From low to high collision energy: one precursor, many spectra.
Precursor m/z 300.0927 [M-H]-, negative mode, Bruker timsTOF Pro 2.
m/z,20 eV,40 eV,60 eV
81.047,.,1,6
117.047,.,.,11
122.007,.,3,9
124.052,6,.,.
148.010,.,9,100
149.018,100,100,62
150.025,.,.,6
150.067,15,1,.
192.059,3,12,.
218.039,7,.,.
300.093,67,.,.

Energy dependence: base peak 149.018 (C7H5N2S-) at low CE -> 148.010 (C7H4N2S-) at high CE.
Formula: C14H15N5OS
Smiles: Cc1cc(C(=O)NCCNc2nc3ccccc3s2)[nH]n1
Name: N-{2-[(1,3-benzothiazol-2-yl)amino]ethyl}-3-methyl-1H-pyrazole-5-carboxamide
